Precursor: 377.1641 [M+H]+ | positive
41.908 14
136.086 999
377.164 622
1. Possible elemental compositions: C16H18F2N8O (-0.9 ppm), C21H20F4N2 (+1.5 ppm), C12H25N8O2PS (+2.5 ppm); 49 CHNOPSFCl formulas within 5 ppm
2. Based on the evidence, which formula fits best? C16H18F2N8O
3. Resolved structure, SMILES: O=C(Nc1cnn(Cc2nnc3n2CCCC3)c1)c1ccnn1CC(F)F
4. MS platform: Orbitrap ID-X
5. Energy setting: NCE 20%
